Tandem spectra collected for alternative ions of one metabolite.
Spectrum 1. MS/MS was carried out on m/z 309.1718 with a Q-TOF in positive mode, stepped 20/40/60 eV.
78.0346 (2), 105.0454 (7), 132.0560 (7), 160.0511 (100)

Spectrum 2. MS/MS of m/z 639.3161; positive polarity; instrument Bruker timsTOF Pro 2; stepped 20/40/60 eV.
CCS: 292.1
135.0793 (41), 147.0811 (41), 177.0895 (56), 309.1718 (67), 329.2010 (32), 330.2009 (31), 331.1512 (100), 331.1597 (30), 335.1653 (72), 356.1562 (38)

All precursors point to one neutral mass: 308.1645 from 309.1718 as [M+H]+; 308.1634 from 639.3161 as [2M+Na]+.
{"formula": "C18H20N4O", "fragments": "from the [M+H]+ precursor, 160.0511 C8H6N3O+; 132.0560 C7H6N3+", "name": "N-(3,4-diethylphenyl)-5-methylpyrazolo[1,5-a]pyrimidine-3-carboxamide", "smiles": "CCc1ccc(NC(=O)c2cnn3ccc(C)nc23)cc1CC"}
